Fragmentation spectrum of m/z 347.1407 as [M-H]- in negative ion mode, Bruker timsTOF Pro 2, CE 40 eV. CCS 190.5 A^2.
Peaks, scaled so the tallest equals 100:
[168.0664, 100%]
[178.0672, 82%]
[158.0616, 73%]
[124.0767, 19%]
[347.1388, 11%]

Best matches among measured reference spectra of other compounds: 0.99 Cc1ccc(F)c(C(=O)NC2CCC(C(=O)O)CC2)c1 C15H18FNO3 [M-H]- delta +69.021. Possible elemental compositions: C18H21FN2O4 (-1.6 ppm), C9H23F2N6O4P (-1.9 ppm), C16H21ClN6O (+4.1 ppm); 71 CHNOPSFCl formulas within 10 ppm. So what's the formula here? C18H21FN2O4. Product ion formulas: 178.0672 C10H9FNO-; 168.0664 C8H10NO3-; 158.0616 C10H8NO-; 124.0767 C7H10NO-. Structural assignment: O=C(NC1CCC(C(=O)O)CC1)c1cc(N2CCCC2=O)ccc1F. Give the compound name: 4-[2-fluoro-5-(2-oxopyrrolidin-1-yl)benzamido]cyclohexane-1-carboxylic acid.
